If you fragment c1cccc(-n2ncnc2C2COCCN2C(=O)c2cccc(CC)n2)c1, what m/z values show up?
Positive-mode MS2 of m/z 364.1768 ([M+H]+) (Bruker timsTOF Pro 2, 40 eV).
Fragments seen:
106.066=999 = C7H8N+
219.113=266 = C12H15N2O2+
134.061=200 = C8H8NO+
79.055=155 = C6H7+
124.077=107
177.103=71 = C10H13N2O+
146.072=57 = C8H8N3+
77.039=47 = C6H5+
133.076=29 = C8H9N2+
188.083=24 = C10H10N3O+
152.071=22
CCS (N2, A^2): 183.2
